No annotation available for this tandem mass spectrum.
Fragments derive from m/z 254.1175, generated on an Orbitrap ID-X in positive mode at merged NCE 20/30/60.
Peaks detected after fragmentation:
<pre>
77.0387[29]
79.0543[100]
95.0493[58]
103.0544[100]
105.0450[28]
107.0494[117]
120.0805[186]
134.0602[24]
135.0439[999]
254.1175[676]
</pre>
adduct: [M+H]+
formula: C16H15NO2
smiles: Cc1ccc(C2=NC(c3ccccc3)CO2)c(O)c1
name: 2-[(4S)-4,5-Dihydro-4-phenyl-2-oxazolyl]-5-methylphenol
